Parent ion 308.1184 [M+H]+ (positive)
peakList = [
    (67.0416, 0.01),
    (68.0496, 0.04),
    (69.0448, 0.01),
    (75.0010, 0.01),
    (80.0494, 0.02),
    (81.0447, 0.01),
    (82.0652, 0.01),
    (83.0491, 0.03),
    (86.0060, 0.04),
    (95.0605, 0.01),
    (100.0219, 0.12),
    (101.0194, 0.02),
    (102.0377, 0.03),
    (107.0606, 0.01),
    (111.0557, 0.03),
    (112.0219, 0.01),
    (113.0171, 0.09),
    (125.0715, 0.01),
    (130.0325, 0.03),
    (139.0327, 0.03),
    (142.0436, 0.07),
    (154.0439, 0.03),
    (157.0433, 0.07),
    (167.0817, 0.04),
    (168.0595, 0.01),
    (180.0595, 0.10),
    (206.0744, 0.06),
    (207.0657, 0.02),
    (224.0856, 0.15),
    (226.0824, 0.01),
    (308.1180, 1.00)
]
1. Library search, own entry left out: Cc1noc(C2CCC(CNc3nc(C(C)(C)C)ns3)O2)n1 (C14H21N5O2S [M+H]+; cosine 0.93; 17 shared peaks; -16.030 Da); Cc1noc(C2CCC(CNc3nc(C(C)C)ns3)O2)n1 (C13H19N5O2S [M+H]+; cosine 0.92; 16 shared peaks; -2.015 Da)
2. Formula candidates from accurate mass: C13H17N5O2S (+2.7 ppm), C7H17ClF3N7O (-7.8 ppm), C10H18F5N3S (-9.9 ppm); 41 CHNOPSFCl formulas within 10 ppm
3. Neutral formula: C13H17N5O2S
4. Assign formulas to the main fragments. 224.0856 C10H14N3OS+, 180.0595 C8H10N3S+, 113.0171 C4H5N2S+
5. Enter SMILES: Cc1noc(C2CCC(CNc3nc(C4CC4)ns3)O2)n1
6. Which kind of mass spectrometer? Bruker timsTOF Pro 2
7. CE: stepped 20/40/60 eV
8. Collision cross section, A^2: 166.4
